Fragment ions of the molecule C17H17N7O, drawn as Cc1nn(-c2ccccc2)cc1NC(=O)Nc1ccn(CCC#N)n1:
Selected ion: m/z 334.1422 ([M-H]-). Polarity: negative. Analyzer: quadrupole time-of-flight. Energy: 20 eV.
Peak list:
198.067 (I=100) <C11H8N3O-> / 82.042 (I=67) <C3H4N3-> / 157.041 (I=51) / 108.021 (I=48) <C4H2N3O-> / 281.116 (I=16) <C14H13N6O-> / 334.142 (I=4) <C17H16N7O-> / 172.088 (I=4) <C10H10N3->
